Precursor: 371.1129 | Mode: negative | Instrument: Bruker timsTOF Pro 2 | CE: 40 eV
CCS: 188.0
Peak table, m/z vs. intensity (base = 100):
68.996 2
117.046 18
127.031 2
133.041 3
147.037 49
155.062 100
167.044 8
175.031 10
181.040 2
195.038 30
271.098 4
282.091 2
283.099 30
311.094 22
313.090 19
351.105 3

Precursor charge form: [M-H]-. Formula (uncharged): C19H15F3N4O. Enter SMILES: O=C(Nc1ccccc1NCC(F)(F)F)c1cnc(-c2ccccc2)nc1. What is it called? 2-phenyl-N-{2-[(2,2,2-trifluoroethyl)amino]phenyl}pyrimidine-5-carboxamide.
